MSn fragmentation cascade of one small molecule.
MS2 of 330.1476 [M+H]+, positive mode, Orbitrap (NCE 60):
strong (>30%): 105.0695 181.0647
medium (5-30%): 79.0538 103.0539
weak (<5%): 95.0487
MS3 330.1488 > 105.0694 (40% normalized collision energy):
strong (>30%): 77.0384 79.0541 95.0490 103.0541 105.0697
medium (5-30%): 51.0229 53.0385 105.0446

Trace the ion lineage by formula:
C22H20NO2+ -(C14H11NO2)-> C8H9+
FORMULA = C22H19NO2
SMILES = CC(NC(=O)C1c2ccccc2Oc2ccccc21)c1ccccc1
